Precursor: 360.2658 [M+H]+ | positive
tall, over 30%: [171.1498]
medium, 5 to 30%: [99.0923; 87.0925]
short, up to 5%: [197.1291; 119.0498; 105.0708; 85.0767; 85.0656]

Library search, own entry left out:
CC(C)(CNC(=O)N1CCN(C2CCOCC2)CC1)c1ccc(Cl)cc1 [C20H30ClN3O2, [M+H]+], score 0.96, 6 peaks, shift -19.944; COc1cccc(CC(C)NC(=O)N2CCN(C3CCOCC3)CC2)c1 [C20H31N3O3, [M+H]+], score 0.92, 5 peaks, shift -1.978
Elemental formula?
C21H33N3O2
Which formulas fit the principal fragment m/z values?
171.1498 C9H19N2O+, 99.0923 C5H11N2+, 87.0925 C4H11N2+
What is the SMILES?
Cc1ccccc1C(C)(C)CNC(=O)N1CCN(C2CCOCC2)CC1
Which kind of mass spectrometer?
Bruker timsTOF Pro 2
Collision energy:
40 eV
CCS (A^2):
183.8
